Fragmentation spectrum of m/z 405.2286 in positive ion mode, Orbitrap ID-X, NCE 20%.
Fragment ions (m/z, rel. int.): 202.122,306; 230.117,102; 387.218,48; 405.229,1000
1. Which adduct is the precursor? [M+H]+
2. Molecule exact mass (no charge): 404.2212
3. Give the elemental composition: C24H28N4O2
4. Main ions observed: 387.218 C24H27N4O+; 230.117 C14H16NO2+; 202.122 C13H16NO+
5. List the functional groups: amide; lactam; benzene ring; imidazole
6. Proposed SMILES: CC(C)CC(C(=O)NCCCc1nc2ccccc2[nH]1)N1Cc2ccccc2C1=O
